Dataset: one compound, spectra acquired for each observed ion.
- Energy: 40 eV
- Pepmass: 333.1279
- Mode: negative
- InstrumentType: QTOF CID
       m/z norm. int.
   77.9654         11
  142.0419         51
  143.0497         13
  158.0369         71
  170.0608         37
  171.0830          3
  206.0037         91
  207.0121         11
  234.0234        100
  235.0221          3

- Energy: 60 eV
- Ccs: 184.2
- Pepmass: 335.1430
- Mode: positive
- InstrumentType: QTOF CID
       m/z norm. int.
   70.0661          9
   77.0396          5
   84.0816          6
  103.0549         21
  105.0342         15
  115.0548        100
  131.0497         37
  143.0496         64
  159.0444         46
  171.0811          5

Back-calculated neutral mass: 334.1352 from 333.1279 as [M-H]-, 334.1357 from 335.1430 as [M+H]+.
{"formula": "C17H22N2O3S", "fragments": "from the [M-H]- precursor, 234.0234 C11H8NO3S-, 207.0121 C10H7O3S-, 206.0037 C10H6O3S-, 77.9654 NO2S-", "smiles": "N1CCCC1CNS(=O)(=O)c1ccc(OCC)c2ccccc12"}
